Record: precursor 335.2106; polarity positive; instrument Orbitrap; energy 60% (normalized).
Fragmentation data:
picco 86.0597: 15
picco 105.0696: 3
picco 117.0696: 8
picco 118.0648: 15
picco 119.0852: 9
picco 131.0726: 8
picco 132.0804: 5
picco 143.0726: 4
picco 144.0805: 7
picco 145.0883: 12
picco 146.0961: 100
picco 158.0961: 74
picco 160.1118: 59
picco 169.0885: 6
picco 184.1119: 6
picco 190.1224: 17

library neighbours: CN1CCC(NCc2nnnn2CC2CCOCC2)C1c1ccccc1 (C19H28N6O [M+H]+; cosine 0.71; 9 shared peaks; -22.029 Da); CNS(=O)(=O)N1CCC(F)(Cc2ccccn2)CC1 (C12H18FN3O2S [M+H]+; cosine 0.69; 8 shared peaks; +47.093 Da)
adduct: [M+H]+
formula: C22H26N2O
fragments: 190.1224 C12H16NO+; 160.1118 C11H14N+; 158.0961 C11H12N+; 146.0961 C10H12N+; 145.0883 C10H11N+; 119.0852 C9H11+; 118.0648 C8H8N+; 86.0597 C4H8NO+
rdbe: 11
smiles: Cc1c(C)n(CC(O)CN2CCc3ccccc3C2)c2ccccc12
